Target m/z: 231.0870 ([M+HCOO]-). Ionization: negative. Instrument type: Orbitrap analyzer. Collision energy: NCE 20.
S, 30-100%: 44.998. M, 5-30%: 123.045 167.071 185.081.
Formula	C9H14O4
Groups	lactone; alcohol
Smiles	CC(O)CC1=CC(C(C)O)OC1=O
Main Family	Trichocomaceae
